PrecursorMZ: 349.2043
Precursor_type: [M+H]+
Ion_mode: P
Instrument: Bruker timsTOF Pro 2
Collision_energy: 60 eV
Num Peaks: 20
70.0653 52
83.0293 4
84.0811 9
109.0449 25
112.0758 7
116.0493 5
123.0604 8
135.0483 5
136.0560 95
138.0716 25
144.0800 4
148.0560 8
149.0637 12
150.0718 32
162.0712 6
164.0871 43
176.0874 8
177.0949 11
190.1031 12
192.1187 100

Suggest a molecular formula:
C18H25FN4O2
Report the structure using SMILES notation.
Cc1ccc(F)c(N2CCCC(NC(=O)C3CCCN3C(N)=O)C2)c1
